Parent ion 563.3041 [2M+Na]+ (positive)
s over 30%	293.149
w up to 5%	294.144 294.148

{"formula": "C13H22N2O4", "precursor_ion": "C26H44N4NaO8+", "instrument": "Bruker timsTOF Pro 2", "collision_energy": "20 eV", "ccs": "229.7"}
